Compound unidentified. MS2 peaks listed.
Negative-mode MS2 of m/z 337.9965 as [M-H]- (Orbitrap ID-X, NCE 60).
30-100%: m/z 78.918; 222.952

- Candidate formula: C13H14BrN3OS
- SMILES: CC(C)(C)c1nsc(NC(=O)c2ccccc2Br)n1
